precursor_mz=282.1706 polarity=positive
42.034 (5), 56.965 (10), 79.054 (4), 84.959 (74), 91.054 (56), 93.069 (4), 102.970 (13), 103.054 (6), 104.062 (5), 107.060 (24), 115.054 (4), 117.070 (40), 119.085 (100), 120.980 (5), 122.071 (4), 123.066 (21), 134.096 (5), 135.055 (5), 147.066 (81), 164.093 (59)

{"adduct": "[M+H-H2O]+", "neutral_mass": "299.1746", "formula": "C16H21N5O", "smiles": "Cn1ccc(-c2[nH]ncc2C(=O)NC2CC23CCCCC3)n1", "instrument": "Orbitrap ID-X", "collision_energy": "NCE 60"}
